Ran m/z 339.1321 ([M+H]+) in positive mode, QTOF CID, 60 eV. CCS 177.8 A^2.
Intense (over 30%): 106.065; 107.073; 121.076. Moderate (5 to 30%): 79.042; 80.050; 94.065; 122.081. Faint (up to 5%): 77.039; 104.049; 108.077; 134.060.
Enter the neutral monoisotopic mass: 338.1242. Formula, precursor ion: C17H18F3N2O2+. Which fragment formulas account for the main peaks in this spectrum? 121.076 C7H9N2+, 107.073 C7H9N+, 106.065 C7H8N+. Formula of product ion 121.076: C7H9N2+. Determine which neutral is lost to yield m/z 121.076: C10H9F3O2. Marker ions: 77.039 = phenyl. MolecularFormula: C17H17F3N2O2. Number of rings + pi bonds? 9. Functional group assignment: amide; benzene ring; pyridine; trifluoromethyl. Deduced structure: CC(Oc1ccccc1C(F)(F)F)C(=O)NC(C)c1ccncc1.
